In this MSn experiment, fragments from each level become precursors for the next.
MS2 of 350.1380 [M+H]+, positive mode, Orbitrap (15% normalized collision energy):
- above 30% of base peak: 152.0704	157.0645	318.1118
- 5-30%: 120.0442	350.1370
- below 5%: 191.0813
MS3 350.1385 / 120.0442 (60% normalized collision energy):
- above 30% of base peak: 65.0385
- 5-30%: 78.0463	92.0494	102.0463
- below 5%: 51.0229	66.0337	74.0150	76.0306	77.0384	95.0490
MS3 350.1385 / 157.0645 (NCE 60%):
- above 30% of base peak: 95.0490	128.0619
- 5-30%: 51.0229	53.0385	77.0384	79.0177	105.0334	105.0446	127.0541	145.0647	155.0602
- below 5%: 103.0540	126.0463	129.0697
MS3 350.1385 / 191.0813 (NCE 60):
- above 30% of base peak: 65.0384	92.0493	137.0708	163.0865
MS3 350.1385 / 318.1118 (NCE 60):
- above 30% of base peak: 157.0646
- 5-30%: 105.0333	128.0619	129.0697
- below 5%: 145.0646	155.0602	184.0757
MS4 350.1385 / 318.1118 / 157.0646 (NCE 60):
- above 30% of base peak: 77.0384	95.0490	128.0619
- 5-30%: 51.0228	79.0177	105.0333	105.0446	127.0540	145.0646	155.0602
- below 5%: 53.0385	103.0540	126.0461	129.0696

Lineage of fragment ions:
C21H20NO4+, minus C14H14O3 gives C7H6NO+
C21H20NO4+, minus C10H11NO3 gives C11H9O+
C21H20NO4+, minus CH4O gives C20H16NO3+, minus C9H7NO2 gives C11H9O+
Empirical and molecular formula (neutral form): C21H19NO4. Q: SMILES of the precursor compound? COC(=O)c1ccccc1NC(=O)CCc1ccc(-c2ccccc2)o1.
